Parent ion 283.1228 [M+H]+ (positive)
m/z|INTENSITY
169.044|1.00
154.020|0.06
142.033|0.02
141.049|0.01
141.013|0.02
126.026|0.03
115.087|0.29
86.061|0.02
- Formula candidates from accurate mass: C12H18N4O2S (+1.7 ppm), C11H20ClFN2O3 (+3.1 ppm), C7H13F3N8O (-3.3 ppm); 24 CHNOPSFCl formulas within 10 ppm
- Elemental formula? C12H18N4O2S
- how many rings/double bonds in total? 6
- Structural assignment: CCc1nc(NC(=O)N2CC(C)(C(N)=O)C2)sc1C
- Title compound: N1-(4-ethyl-5-methyl-1,3-thiazol-2-yl)-3-methylazetidine-1,3-dicarboxamide
- Instrument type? Bruker timsTOF Pro 2
- Which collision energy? 20/40/60 eV combined
- CCS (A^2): 169.1
